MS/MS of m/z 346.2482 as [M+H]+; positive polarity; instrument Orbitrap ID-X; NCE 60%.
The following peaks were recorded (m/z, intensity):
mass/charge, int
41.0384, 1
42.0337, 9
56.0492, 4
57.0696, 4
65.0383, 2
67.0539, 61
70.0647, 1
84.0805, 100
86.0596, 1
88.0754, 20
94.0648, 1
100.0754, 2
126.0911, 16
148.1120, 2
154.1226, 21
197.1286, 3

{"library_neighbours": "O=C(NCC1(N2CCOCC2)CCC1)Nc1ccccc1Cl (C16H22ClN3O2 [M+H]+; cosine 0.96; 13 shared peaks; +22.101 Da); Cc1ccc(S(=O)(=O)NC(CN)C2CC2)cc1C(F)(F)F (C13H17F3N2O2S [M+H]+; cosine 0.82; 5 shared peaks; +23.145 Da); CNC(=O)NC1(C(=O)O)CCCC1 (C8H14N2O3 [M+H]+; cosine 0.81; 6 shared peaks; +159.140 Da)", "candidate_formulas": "C15H32ClN7 (+0.4 ppm), C15H31F4N3O (+1.7 ppm), C20H31N3O2 (-2.0 ppm), C13H28FN9O (+2.4 ppm), C13H31N9S (-4.0 ppm); 6 CHNOPSFCl formulas within 5 ppm", "formula": "C20H31N3O2", "fragments": "154.1226 C9H16NO+, 126.0911 C7H12NO+, 88.0754 C4H10NO+, 84.0805 C5H10N+, 67.0539 C5H7+", "diagnostic_ions": "100.0754 = methylene-morpholinium, 57.0696 = butyl cation", "smiles": "CC(C)(C)c1ccc(NC(=O)NCC2(N3CCOCC3)CCC2)cc1"}
